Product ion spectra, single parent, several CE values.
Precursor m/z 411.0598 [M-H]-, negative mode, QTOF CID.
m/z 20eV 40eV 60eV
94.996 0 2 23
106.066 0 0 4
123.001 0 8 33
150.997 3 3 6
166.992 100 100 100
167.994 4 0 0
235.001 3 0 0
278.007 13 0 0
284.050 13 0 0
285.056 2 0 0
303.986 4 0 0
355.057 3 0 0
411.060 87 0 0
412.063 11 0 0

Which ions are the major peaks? 166.992 C6H3N2O2S-; 123.001 C5H3N2S-; 94.996 C5H3S-. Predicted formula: C19H16N4O3S2. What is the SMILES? c1(-c2cccs2)nn(Cc2csc(CC(=O)Nc3ccc(C)cc3)n2)c(=O)o1.
